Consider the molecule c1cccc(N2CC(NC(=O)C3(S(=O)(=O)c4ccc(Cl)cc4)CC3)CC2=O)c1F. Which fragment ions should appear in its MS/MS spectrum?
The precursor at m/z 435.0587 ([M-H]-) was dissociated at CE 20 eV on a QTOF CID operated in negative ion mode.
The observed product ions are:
126.0110; 3
151.0319; 5
174.9628; 46 "C6H4ClO2S-"
194.0381; 100
214.9944; 47 "C9H8ClO2S-"
218.0980; 2
224.0724; 15
244.0791; 57
303.0723; 37
371.0978; 83
435.0596; 15 "C20H17ClFN2O4S-"
Ion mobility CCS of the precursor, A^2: 194.4
